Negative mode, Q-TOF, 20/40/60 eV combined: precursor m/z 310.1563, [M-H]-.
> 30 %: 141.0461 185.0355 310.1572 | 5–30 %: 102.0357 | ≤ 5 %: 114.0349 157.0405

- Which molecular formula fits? C18H21N3O2
- Structure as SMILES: N#Cc1ccc(C(=O)NCC(=O)N(C2CCCC2)C2CC2)cc1
